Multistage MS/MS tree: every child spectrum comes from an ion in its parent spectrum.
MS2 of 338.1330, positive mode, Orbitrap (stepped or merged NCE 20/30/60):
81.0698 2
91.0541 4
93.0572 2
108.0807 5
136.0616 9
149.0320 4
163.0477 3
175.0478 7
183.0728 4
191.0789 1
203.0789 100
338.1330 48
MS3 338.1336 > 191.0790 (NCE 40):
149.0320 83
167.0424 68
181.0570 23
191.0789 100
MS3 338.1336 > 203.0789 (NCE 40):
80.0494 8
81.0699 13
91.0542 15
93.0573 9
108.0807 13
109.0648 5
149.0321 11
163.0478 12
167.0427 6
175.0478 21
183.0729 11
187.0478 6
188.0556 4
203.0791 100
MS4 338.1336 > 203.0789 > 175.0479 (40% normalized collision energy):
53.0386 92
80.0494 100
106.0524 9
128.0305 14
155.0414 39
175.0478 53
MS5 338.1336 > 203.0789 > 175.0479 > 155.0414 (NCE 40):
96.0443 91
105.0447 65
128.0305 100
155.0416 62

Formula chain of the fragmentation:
C14H15F3N7+ -(C6H5N5)-> C8H10F3N2+
C14H15F3N7+ -(C5H5N5)-> C9H10F3N2+ -(C2H4)-> C7H6F3N2+ -(FH)-> C7H5F2N2+
Question: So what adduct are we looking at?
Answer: [M+H]+
Question: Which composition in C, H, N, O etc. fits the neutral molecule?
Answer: C14H14F3N7
Question: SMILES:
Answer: FC(F)(F)c1nc(CNc2ncnc3nc[nH]c23)c2n1CCCC2
Question: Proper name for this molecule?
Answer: N-{[3-(trifluoromethyl)-5H,6H,7H,8H-imidazo[1,5-a]pyridin-1-yl]methyl}-7H-purin-6-amine
